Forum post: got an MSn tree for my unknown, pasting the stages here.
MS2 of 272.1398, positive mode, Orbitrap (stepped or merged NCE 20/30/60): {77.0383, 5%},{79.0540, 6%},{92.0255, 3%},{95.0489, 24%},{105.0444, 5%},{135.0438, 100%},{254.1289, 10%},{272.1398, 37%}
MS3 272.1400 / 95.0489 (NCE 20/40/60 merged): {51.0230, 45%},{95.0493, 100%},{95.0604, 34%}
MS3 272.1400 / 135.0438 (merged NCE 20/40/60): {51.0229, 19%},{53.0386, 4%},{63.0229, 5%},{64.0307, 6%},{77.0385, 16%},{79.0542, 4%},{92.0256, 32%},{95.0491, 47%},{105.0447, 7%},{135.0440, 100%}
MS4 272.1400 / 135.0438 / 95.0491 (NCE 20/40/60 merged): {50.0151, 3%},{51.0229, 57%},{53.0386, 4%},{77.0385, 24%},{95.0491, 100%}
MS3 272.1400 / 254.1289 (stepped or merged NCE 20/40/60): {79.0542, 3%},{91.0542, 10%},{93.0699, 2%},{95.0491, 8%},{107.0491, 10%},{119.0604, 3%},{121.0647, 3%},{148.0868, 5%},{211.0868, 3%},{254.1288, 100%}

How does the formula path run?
C15H18N3O2+, minus C9H11N3O gives C6H7O+
C15H18N3O2+, minus C7H11N3 gives C8H7O2+, minus C2O gives C6H7O+
C15H18N3O2+, minus H2O gives C15H16N3O+
{"adduct": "[M+H]+", "formula": "C15H17N3O2", "smiles": "COc1ccccc1C(=O)Nc1n[nH]c(C2CC2)c1C"}
